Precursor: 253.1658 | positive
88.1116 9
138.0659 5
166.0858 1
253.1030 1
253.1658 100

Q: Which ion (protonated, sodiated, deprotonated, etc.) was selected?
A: [M+H]+
Q: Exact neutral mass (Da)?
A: 252.1586
Q: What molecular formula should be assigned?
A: C12H20N4O2
Q: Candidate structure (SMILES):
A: CC(C)CCNC(=O)C1CCn2c(n[nH]c2=O)C1
Q: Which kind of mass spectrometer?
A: Orbitrap ID-X
Q: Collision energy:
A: NCE 20
